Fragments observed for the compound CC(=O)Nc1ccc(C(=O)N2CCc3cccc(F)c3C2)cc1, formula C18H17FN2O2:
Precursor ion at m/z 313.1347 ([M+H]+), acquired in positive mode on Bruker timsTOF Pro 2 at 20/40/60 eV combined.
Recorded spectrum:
[92.051,17] [120.046,69] [135.060,5][C9H8F+] [160.057,17][C10H7FN+] [162.056,49][C9H8NO2+] [178.067,11][C10H9FNO+] [313.135,100][C18H18FN2O2+]
